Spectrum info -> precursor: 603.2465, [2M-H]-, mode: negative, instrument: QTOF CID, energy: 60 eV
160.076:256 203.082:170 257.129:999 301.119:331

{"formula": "C16H18N2O4", "fragments": "301.119 C16H17N2O4-; 257.129 C15H17N2O2-; 203.082 C11H11N2O2-; 160.076 C10H10NO-", "rdbe": "9", "groups": "carboxylic acid; amide; benzene ring; pyrrolidine", "smiles": "CC(=O)N1CCc2cc(C(=O)N3CCC(C(=O)O)C3)ccc21", "name": "1-(1-acetyl-2,3-dihydro-1H-indole-5-carbonyl)pyrrolidine-3-carboxylic acid"}
